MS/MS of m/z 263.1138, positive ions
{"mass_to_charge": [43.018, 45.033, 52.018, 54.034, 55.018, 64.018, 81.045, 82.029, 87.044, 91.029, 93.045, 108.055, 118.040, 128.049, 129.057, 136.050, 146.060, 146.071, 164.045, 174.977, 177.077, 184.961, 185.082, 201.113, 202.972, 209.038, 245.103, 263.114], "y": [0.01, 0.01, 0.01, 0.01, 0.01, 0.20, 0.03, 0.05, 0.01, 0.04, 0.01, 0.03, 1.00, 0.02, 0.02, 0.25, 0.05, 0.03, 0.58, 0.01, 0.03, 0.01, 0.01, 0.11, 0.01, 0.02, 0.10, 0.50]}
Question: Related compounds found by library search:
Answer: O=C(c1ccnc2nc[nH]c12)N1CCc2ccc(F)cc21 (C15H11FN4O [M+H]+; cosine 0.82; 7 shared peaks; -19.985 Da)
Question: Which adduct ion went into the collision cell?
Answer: [M+H]+
Question: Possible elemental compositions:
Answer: C12H14N4O3 (-0.3 ppm), C10H16F2N4S (+0.6 ppm), C7H15ClN8O (+3.0 ppm), C7H14F4N4O2 (+4.7 ppm), C11H18O7 (+4.8 ppm); 10 CHNOPSFCl formulas within 5 ppm
Question: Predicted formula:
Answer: C12H14N4O3
Question: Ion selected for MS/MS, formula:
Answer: C12H15N4O3+
Question: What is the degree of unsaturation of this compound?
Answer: 8
Question: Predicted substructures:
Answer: carboxylic acid, amide, pyrimidine
Question: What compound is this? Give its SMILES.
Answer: CN(CCCC(=O)O)C(=O)c1ncnc2[nH]ccc12
Question: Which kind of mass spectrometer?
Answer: Orbitrap ID-X, MSn scans merged into one pseudo-MS2
Question: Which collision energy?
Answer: merged NCE 15/20/30/40/60
